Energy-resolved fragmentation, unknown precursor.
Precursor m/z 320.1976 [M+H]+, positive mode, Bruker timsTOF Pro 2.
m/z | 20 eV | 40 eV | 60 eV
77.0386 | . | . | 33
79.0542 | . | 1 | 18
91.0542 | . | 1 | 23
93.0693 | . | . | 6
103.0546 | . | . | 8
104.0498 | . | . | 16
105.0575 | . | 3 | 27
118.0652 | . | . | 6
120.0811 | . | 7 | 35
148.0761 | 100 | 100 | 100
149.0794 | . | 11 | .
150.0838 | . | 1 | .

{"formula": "C17H25N3O3", "smiles": "O=C1CN(C(=O)c2ccc(N(C)C)cc2)CCCN1CCOC"}
